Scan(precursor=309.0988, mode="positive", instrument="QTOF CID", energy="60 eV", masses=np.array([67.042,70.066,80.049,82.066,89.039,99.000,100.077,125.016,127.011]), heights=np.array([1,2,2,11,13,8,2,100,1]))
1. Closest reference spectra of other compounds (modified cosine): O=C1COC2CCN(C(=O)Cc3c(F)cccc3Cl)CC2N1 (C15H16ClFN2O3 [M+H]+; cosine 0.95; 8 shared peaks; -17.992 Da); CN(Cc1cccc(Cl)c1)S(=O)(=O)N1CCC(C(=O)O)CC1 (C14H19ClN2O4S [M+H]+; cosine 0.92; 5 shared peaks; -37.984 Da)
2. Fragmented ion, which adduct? [M+H]+
3. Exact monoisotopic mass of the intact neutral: 308.0928
4. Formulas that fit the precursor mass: C15H20Cl2F2 (+1.7 ppm), C16H12N4O3 (+1.9 ppm), C15H17ClN2O3 (-4.0 ppm), C11H18F2N4S2 (-8.3 ppm), C11H10F2N8O (-9.9 ppm); 56 CHNOPSFCl formulas within 10 ppm
5. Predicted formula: C15H17ClN2O3
6. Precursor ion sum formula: C15H18ClN2O3+
7. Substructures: amide, lactam, benzene ring, piperidine, morpholine, aryl chloride
8. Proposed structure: O=C1COC2CCN(C(=O)Cc3ccccc3Cl)CC2N1
